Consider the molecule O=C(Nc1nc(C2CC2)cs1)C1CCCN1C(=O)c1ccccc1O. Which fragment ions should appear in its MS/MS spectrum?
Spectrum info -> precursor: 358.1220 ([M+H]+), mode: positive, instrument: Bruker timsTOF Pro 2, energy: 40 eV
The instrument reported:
[121.0298|100 "C7H5O2+"; 70.0658|64 "C4H8N+"; 119.0869|56; 141.0485|27 "C6H9N2S+"; 173.0839|9 "C11H11NO+"; 218.0818|7 "C12H12NO3+"]
